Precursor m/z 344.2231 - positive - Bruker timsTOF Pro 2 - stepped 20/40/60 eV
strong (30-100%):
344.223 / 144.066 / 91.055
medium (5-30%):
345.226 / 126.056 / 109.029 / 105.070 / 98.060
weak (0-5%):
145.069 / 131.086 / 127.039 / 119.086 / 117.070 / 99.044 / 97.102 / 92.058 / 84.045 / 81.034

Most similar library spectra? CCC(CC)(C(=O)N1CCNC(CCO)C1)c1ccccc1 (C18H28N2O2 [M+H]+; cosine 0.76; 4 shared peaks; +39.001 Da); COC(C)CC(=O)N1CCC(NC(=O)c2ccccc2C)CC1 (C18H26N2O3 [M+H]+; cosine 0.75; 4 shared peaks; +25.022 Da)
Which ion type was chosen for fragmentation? [M+H]+
Elemental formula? C21H29NO3
For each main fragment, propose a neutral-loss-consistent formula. 144.066 C6H10NO3+; 126.056 C6H8NO2+; 105.070 C8H9+; 98.060 C5H8NO+; 91.055 C7H7+
Structure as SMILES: O=C(CC1COC(=O)C1)NC(Cc1ccccc1)CC1CCCCC1
